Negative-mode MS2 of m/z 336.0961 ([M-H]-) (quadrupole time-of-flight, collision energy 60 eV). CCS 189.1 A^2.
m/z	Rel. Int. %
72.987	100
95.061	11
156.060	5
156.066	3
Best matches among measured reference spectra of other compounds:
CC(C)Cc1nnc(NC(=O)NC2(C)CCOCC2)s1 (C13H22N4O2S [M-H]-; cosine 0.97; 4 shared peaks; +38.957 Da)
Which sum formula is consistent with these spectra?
C14H19N5OS2
Any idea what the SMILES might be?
CCCCc1nnc(NC(=O)NC(c2nccs2)C2CC2)s1
